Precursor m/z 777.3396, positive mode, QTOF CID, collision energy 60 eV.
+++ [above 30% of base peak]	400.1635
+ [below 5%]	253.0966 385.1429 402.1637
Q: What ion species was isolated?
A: [2M+Na]+
Q: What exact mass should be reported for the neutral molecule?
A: 377.1739
Q: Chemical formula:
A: C22H23N3O3
Q: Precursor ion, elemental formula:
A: C44H46N6NaO6+
Q: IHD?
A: 13
Q: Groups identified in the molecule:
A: amide, phenol, methoxy, benzene ring, piperidine, pyrazole
Q: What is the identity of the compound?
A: 4-[1-(4-methoxy-1-phenyl-1H-pyrazole-3-carbonyl)piperidin-4-yl]phenol
Q: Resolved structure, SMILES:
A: COc1cn(-c2ccccc2)nc1C(=O)N1CCC(c2ccc(O)cc2)CC1
